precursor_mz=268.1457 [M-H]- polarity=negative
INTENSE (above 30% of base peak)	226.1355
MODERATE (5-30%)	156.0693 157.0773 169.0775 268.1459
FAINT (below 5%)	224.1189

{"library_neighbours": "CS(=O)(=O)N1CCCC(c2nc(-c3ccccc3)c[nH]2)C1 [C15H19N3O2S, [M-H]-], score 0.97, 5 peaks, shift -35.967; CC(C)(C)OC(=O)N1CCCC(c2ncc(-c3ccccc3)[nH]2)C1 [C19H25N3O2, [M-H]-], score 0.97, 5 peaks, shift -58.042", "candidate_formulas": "C16H19N3O (+0.6 ppm), C13H20FN3O2 (-3.6 ppm), C11H19F4N3 (+5.4 ppm), C11H25FNO3P (-9.8 ppm); 12 CHNOPSFCl formulas within 10 ppm", "formula": "C16H19N3O", "fragments": "226.1355 C14H16N3-, 169.0775 C11H9N2-, 157.0773 C10H9N2-, 156.0693 C10H8N2-", "smiles": "CC(=O)N1CCCC(c2nc(-c3ccccc3)c[nH]2)C1", "instrument": "Bruker timsTOF Pro 2", "collision_energy": "20/40/60 eV combined", "ccs": "169.6"}
